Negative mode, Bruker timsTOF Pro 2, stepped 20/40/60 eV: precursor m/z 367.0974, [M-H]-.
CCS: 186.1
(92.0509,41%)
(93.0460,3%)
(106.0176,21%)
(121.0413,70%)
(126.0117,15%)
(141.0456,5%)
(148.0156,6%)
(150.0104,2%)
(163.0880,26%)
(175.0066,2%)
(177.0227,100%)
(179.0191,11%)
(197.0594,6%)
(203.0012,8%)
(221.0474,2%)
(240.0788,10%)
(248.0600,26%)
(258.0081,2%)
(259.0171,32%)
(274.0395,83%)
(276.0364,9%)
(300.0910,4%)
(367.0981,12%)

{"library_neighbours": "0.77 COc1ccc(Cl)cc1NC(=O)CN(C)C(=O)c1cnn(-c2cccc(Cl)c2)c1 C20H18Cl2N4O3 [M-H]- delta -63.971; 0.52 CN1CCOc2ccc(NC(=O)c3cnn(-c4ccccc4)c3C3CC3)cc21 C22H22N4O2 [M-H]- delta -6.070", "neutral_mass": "368.1040", "formula": "C19H17ClN4O2", "name": "2-{1-[1-(3-chlorophenyl)-1H-pyrazol-4-yl]-N-methylformamido}-N-phenylacetamide", "smiles": "CN(CC(=O)Nc1ccccc1)C(=O)c1cnn(-c2cccc(Cl)c2)c1"}
